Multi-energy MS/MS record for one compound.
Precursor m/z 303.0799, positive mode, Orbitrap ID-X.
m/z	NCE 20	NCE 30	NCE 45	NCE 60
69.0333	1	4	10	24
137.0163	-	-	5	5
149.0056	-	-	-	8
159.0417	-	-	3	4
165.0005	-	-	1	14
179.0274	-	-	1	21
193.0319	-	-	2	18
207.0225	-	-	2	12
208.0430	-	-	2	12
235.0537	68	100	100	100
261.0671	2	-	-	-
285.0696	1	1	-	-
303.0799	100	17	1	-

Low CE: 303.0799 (C15H15N2O3S+) most intense. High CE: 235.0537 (C11H11N2O2S+) most intense.
1. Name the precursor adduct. [M+H]+
2. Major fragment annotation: 235.0537 C11H11N2O2S+, 207.0225 C9H7N2O2S+, 179.0274 C8H7N2OS+, 69.0333 C4H5O+
3. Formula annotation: C15H14N2O3S
4. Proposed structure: O=C(Nc1nc(-c2ccc3c(c2)OCCO3)cs1)C1CC1
